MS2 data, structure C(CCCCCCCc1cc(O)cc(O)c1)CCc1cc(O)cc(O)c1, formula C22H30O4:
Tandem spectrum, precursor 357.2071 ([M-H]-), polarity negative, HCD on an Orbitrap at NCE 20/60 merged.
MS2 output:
41.0029 (10%) 81.0341 (6%) 122.0369 (7%) 135.0448 (5%) 245.1898 (3%) 271.2052 (3%) 287.2000 (13%) 315.1947 (2%) 357.2045 (100%)
